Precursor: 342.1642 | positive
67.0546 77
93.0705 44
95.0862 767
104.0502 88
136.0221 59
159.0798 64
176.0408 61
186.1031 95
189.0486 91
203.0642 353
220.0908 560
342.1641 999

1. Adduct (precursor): [M+H]+
2. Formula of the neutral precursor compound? C19H23N3OS
3. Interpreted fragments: 220.0908 C11H14N3S+, 203.0642 C11H11N2S+, 189.0486 C10H9N2S+, 104.0502 C7H6N+, 95.0862 C7H11+
4. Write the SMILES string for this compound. O=C(NCCCc1nc(-c2ccncc2)cs1)C1CC2CCC1C2
5. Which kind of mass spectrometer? Bruker timsTOF Pro 2
6. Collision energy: 20/40/60 eV combined
7. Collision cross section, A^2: 186.5
